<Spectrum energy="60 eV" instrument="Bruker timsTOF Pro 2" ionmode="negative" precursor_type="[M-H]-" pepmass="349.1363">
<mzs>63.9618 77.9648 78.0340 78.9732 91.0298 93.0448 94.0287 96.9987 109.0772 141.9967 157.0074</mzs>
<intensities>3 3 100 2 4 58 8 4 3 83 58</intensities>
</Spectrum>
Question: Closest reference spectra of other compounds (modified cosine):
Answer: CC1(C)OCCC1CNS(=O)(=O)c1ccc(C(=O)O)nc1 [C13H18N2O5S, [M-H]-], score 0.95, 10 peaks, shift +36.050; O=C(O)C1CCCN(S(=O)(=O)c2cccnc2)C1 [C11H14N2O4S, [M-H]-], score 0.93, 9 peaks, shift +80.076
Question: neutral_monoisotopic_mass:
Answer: 350.1413
Question: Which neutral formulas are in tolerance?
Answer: C16H22N4O3S (+6.6 ppm), C16H17F3N6 (-8.9 ppm), C13H20F2N4O5 (+9.7 ppm); 71 CHNOPSFCl formulas within 10 ppm
Question: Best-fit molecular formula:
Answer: C16H22N4O3S
Question: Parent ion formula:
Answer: C16H21N4O3S-
Question: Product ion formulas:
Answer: 157.0074 C5H5N2O2S-; 141.9967 C5H4NO2S-; 96.9987 C4H3NS-; 93.0448 C5H5N2-; 78.0340 C5H4N-
Question: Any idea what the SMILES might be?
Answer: Cc1nn(C)c(C)c1C1OCCC1CNS(=O)(=O)c1cccnc1
